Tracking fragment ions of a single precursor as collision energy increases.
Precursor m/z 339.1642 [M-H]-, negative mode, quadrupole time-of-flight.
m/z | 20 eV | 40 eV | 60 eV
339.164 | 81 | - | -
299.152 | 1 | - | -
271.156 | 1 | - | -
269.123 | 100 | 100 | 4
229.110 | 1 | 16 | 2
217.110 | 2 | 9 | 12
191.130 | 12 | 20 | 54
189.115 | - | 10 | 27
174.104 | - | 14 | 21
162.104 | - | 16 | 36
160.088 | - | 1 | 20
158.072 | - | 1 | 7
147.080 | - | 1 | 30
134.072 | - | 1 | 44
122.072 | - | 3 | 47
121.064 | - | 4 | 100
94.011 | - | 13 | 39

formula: C16H22F2N4O2
smiles: C1(c2nc(C3CCCN(C(=O)C(F)(F)C4(O)CCC4)C3)n[nH]2)CC1
